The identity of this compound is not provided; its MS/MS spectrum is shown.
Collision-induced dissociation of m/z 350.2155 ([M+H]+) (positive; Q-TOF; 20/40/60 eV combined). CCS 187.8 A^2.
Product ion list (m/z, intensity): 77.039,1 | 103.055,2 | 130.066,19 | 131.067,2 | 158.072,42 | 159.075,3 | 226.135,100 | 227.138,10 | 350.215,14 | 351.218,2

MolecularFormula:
C18H25F2N5
Write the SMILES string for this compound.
NCCC(NCc1cn(C2CCCC2)nc1-c1ccccn1)C(F)F
Structure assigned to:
(4-amino-1,1-difluorobutan-2-yl)({[1-cyclopentyl-3-(pyridin-2-yl)-1H-pyrazol-4-yl]methyl})amine
